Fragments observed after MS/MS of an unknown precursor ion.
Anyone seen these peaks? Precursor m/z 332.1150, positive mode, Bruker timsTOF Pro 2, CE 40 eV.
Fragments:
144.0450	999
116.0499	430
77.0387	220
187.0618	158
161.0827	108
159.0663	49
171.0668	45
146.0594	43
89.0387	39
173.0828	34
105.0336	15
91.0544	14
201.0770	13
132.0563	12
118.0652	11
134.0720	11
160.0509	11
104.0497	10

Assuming [M+H]+, what neutral mass results? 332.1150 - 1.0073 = 331.1077 Da.
Formula: C18H13N5O2, +2.4 ppm, RDBE 15 (one of 56 candidates at 10 ppm).
Candidate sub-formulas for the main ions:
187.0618 C9H7N4O+, loss of C9H7NO
171.0668 C9H7N4+, loss of C9H7NO2
161.0827 C8H9N4+, loss of C10H5NO2
159.0663 C8H7N4+, loss of C10H7NO2
144.0450 C9H6NO+, loss of C9H8N4O
116.0499 C8H6N+, loss of C10H8N4O2
77.0387 C6H5+, loss of C12H9N5O2; phenyl
Parts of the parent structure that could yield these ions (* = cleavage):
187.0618 *C(=O)Nc1cccc(-c2nnc[nH]2)c1
161.0827 *Nc1cccc(-c2nnc[nH]2)c1
159.0663 *Nc1cccc(-c2nnc[nH]2)c1
144.0450 *c1cc(-c2ccccc2)no1
Formula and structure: C18H13N5O2; O=C(Nc1cccc(-c2nnc[nH]2)c1)c1cc(-c2ccccc2)no1
